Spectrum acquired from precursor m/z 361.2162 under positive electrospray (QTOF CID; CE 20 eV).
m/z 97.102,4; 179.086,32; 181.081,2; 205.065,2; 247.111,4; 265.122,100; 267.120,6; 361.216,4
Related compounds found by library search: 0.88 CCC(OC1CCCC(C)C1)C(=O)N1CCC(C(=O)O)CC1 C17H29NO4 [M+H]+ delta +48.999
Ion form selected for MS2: [M+H]+
Formula: C17H32N2O4S
What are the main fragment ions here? 265.122 C10H21N2O4S+; 247.111 C10H19N2O3S+; 97.102 C7H13+
Degree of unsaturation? 3
Known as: 1-[(3S)-4-methanesulfonyl-3-methylpiperazin-1-yl]-2-[(3-methylcyclohexyl)oxy]butan-1-one
Which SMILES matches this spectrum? C1(OC(CC)C(=O)N2CCN(S(C)(=O)=O)C(C)C2)CCCC(C)C1
